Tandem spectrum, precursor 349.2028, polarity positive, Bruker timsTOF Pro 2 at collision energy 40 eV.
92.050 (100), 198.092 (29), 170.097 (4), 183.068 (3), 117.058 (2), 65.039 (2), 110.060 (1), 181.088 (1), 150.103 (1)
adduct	[M+H]+
formula	C21H24N4O
fragments	198.092 C13H12NO+, 170.097 C12H12N+, 92.050 C6H6N+
rdbe	12
smiles	C(c1ccc(OCc2ccccn2)cc1)N1CCCC1c1cnn(C)c1
name	2-[(4-{[2-(1-methyl-1H-pyrazol-4-yl)pyrrolidin-1-yl]methyl}phenoxy)methyl]pyridine
